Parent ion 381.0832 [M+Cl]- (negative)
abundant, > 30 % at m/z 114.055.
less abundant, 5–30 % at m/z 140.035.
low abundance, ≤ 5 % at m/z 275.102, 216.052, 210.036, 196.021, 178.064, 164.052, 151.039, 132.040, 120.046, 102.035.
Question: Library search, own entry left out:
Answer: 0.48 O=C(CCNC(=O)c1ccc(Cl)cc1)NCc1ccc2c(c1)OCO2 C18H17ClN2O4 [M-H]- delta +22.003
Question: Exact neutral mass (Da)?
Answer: 346.1140
Question: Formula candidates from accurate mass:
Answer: C13H14N8O4 (0.0 ppm), C15H17F3N2O4 (-0.7 ppm), C10H18ClF3N6O2 (+1.8 ppm), C17H21ClF2O3 (-2.7 ppm), C13H16F6N2O2 (+6.4 ppm); 88 CHNOPSFCl formulas within 10 ppm
Question: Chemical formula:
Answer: C15H17F3N2O4
Question: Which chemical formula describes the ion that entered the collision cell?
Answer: C15H17ClF3N2O4-
Question: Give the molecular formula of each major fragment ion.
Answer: 275.102 C12H14F3N2O2-, 140.035 C6H6NO3-, 114.055 C5H8NO2-
Question: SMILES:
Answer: c1cc(C(NC(=O)NC2CC(C(=O)O)C2)C(F)(F)F)ccc1OC
Question: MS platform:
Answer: Bruker timsTOF Pro 2
Question: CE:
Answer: 40 eV
Question: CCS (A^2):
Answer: 187.4
